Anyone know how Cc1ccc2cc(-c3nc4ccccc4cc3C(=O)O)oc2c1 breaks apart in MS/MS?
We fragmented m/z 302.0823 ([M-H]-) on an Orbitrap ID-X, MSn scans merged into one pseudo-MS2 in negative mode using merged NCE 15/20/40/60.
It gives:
abundant at m/z 258.0920 [C18H12NO-].
less abundant at m/z 230.0973 [C17H12N-]; 229.0895 [C17H11N-]; 168.0453.
low abundance at m/z 302.0816 [C19H12NO3-].
